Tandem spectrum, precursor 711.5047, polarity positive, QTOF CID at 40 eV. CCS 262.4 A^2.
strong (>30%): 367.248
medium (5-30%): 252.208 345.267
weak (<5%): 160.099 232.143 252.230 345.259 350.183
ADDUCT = [2M+Na]+
FORMULA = C20H32N4O
PRECURSOR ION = C40H64N8NaO2+
FRAGMENTS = 367.248 C20H32N4NaO+; 252.208 C14H26N3O+
SMILES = O=C(NC1CCCCCC1)NC1CCN(CCc2ccncc2)CC1
NAME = 1-cycloheptyl-3-{1-[2-(pyridin-4-yl)ethyl]piperidin-4-yl}urea
